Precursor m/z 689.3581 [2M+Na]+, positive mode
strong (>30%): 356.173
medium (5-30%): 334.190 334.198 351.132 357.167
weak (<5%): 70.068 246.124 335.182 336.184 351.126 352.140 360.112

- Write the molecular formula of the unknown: C21H23N3O
- Assign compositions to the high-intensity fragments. 356.173 C21H23N3NaO+
- Translate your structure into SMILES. CN(c1ccccc1)C1CCN(C(=O)CCc2ccc(C#N)cc2)C1
- Name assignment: 4-(3-{3-[methyl(phenyl)amino]pyrrolidin-1-yl}-3-oxopropyl)benzonitrile
- Instrument: Bruker timsTOF Pro 2
- Energy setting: 40 eV
- CCS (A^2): 258.2
